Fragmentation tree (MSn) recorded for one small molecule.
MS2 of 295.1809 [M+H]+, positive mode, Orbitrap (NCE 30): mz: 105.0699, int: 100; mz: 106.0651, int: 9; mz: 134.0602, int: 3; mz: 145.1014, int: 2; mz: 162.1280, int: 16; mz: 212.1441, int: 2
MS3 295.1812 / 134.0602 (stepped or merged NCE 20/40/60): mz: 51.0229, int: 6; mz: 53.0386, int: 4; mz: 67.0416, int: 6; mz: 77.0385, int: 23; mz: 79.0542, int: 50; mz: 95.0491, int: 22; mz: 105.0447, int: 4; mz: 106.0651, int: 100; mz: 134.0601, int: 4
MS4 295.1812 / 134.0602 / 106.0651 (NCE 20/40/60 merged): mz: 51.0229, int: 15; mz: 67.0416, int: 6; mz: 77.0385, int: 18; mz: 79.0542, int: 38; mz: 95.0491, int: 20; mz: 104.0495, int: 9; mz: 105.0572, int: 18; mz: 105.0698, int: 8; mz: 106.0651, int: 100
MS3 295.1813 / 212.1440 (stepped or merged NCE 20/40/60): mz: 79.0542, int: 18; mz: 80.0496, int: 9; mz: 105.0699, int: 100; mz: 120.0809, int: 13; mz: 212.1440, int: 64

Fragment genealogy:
C19H23N2O+, minus C11H15N gives C8H8NO+, minus CO gives C7H8N+
1. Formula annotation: C19H22N2O
2. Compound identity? N,3-dicyclopropyl-N-[(2-methylphenyl)methyl]-1H-pyrrole-2-carboxamide
3. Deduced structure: Cc1ccccc1CN(C(=O)c1[nH]ccc1C1CC1)C1CC1
